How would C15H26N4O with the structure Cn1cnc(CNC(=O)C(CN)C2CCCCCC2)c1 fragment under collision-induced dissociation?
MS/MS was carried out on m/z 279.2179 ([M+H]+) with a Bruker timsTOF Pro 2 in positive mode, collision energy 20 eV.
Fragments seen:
Peak m/z | 95.0607 | 112.0873 | 279.2181 | 250.1920 | 262.1912 | 139.1128 | 261.2082 | 124.0872
INTENSITY | 1.00 | 0.88 | 0.69 | 0.21 | 0.04 | 0.03 | 0.03 | 0.03
label | C5H7N2+ | C5H10N3+ | C15H27N4O+ | C14H24N3O+ | C15H24N3O+ | C9H15O+ | C15H25N4+ | C6H10N3+
CCS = 171.8
